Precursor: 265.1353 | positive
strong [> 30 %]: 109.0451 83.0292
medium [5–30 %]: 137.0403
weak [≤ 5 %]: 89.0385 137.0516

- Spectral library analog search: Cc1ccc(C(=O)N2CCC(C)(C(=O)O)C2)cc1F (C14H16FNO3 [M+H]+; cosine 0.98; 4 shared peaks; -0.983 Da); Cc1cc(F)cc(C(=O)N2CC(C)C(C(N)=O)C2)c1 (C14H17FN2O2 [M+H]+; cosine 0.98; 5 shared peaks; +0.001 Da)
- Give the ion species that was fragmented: [M+H]+
- Calc. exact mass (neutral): 264.1274
- From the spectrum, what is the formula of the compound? C14H17FN2O2
- Is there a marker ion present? 109.0451 = fluorobenzyl
- Proposed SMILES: Cc1cc(C(=O)N2CCOC3CNCC32)ccc1F
- Record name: (4aR,7aS)-4-(4-fluoro-3-methylbenzoyl)-octahydropyrrolo[3,4-b][1,4]oxazine
- MS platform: Bruker timsTOF Pro 2
- Energy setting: 60 eV
- CCS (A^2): 160.5
